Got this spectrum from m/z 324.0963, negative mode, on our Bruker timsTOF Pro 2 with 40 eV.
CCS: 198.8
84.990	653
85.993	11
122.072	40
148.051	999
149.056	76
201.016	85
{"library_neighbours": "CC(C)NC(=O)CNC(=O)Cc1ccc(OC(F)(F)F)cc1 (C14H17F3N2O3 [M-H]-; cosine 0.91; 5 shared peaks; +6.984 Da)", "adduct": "[M-H]-", "candidate_formulas": "C15H14F3N3O2 (-0.7 ppm), C7H15F4N5O5 (+8.1 ppm), C11H19NO10 (+8.2 ppm); 58 CHNOPSFCl formulas within 10 ppm", "formula": "C15H14F3N3O2", "fragments": "148.051 C7H6N3O-, 122.072 C6H8N3-, 84.990 CF3O-", "smiles": "O=C(Cc1cccc(OC(F)(F)F)c1)Nc1cc(C2CC2)n[nH]1"}
